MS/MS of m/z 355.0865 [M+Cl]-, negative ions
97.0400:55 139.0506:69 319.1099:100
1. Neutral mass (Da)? 320.1172
2. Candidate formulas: C14H19F3N2OS (+0.2 ppm), C16H17FN2O4 (-0.4 ppm), C12H22ClN4O2P (+0.7 ppm), C18H21ClO3 (-2.6 ppm), C11H17F5N2O3 (+3.6 ppm); 28 CHNOPSFCl formulas within 5 ppm
3. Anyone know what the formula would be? C16H17FN2O4
4. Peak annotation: 319.1099 C16H16FN2O4-, 97.0400 C4H5N2O-
5. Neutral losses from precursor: ClH (hydrogen chloride) to 319.1099
6. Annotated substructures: ester; alcohol; methoxy; benzene ring; pyrazole; aryl fluoride
7. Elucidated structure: [nH]1[nH]c(=O)c2c1CC(C)(O)C(C(=O)OC)C2c1cccc(F)c1
8. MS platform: Orbitrap ID-X
9. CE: NCE 15/20/60 merged
